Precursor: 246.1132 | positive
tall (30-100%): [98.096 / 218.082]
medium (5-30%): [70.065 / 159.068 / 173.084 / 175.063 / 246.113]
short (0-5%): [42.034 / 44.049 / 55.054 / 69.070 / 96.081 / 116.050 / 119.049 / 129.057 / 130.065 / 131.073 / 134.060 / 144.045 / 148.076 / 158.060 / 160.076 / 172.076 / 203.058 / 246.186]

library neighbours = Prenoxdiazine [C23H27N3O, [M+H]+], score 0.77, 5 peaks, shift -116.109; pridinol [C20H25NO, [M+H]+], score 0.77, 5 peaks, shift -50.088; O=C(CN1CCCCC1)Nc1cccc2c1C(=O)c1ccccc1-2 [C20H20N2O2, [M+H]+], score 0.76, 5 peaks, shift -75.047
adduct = [M]+
formula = C14H16NO3+
precursor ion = C14H16NO3+
smiles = CCOC(=O)C[n+]1cccc2cc(OC)ccc21
instrument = Orbitrap ID-X
collision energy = stepped or merged NCE 20/30/45/60
